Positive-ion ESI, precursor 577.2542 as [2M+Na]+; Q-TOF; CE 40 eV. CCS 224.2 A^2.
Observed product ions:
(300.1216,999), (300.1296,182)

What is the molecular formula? C15H19NO4.
